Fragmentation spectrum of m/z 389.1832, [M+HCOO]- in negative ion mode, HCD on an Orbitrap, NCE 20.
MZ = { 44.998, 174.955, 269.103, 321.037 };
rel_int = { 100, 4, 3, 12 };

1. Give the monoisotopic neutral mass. 344.1848
2. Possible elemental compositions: C18H24N4O3 (+0.5 ppm), C15H25FN4O4 (-2.9 ppm), C16H29N2O4P (-4.3 ppm); 24 CHNOPSFCl formulas within 5 ppm
3. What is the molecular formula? C18H24N4O3
4. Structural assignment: CC(C)(C)OC(=O)NCC(=O)N1CCC(n2cnc3ccccc32)C1
